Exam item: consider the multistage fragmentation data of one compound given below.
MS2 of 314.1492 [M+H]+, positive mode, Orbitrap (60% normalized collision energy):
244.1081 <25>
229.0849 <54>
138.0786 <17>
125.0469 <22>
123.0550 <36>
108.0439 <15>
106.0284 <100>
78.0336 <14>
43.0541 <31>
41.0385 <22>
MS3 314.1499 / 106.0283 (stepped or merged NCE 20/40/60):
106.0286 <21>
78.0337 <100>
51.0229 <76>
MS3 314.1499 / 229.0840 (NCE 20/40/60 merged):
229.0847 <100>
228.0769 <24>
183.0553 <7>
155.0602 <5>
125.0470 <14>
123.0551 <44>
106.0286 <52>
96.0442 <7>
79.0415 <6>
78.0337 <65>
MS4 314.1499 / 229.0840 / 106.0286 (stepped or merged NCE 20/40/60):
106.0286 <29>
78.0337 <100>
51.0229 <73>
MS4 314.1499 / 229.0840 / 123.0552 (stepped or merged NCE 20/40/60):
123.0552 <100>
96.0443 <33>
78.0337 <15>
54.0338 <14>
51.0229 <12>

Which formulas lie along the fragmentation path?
C17H20N3O3+, minus C11H16N2O2 gives C6H4NO+
C17H20N3O3+, minus C5H9O gives C12H11N3O2+, minus C6H7N2O gives C6H4NO+
C17H20N3O3+, minus C5H9O gives C12H11N3O2+, minus C6H4NO gives C6H7N2O+
Q: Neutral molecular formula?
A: C17H19N3O3
Q: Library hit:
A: N-[4-(isobutyrylamino)-3-methoxyphenyl]nicotinamide
Q: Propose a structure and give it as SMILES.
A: COc1cc(NC(=O)c2cccnc2)ccc1NC(=O)C(C)C
